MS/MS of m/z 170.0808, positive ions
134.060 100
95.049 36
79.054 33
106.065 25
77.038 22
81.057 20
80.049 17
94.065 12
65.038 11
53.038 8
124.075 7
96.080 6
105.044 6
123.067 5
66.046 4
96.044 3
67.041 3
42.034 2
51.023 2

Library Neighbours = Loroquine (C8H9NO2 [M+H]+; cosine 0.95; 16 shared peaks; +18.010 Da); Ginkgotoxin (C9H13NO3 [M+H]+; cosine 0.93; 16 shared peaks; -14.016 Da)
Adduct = [M+H]+
Formula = C8H11NO3
Fragments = 134.060 C8H8NO+; 124.075 C7H10NO+; 123.067 C7H9NO+; 106.065 C7H8N+; 96.080 C6H10N+; 94.065 C6H8N+; 81.057 C5H7N+; 80.049 C5H6N+
Class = Organoheterocyclic compounds > Pyridines and derivatives > Pyridoxines
Np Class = Alkaloids / Nicotinic acid alkaloids
Groups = alcohol; pyridine
Name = pyridoxine
Smiles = Cc1ncc(CO)c(CO)c1O
Instrument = Orbitrap ID-X
Collision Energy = 60% (normalized)
